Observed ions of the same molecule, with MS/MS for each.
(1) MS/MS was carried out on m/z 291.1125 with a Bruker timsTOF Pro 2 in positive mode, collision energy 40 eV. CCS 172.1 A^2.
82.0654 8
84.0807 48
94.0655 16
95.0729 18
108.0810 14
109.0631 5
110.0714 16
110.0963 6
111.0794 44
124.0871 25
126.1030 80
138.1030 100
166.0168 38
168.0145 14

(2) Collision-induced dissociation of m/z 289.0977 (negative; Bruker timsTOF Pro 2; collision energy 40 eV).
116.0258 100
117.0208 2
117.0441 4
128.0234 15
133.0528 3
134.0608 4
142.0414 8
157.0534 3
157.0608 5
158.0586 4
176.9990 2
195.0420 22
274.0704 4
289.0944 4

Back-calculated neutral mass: 290.1052 from 291.1125 as [M+H]+, 290.1050 from 289.0977 as [M-H]-.
FORMULA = C13H15ClN6
FRAGMENTS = from the [M+H]+ precursor, 166.0168 C7H5ClN3+; 138.1030 C7H12N3+; 126.1030 C6H12N3+; 124.0871 C6H10N3+; 111.0794 C5H9N3+
SMILES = CC(C)c1nnc(CNc2ncc(C#N)cc2Cl)n1C
NAME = 5-chloro-6-({[4-methyl-5-(propan-2-yl)-4H-1,2,4-triazol-3-yl]methyl}amino)pyridine-3-carbonitrile
